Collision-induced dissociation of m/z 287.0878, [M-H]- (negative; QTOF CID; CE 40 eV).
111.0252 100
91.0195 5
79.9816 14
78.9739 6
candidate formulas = C12H17FN2O3S (+2.4 ppm), C17H14F2O2 (-3.9 ppm), C13H10F2N6 (+5.5 ppm), C15H16N2O2S (+6.3 ppm), C11H20Cl2F2N2 (-7.2 ppm); 43 CHNOPSFCl formulas within 10 ppm
formula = C12H17FN2O3S
name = 1-[2-(4-fluorophenoxy)ethyl]pyrrolidine-3-sulfonamide
smiles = NS(=O)(=O)C1CCN(CCOc2ccc(F)cc2)C1
